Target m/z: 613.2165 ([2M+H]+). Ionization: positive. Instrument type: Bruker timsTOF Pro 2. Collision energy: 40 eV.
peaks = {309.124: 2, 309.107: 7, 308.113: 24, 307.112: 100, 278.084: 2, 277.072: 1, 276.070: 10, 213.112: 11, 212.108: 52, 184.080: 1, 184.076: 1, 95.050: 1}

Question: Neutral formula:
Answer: C15H18N2O3S
Question: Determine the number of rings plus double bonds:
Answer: 8
Question: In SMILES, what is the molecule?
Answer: CNS(=O)(=O)c1ccc2c(c1)N(C(=O)C1=CCCC1)CC2
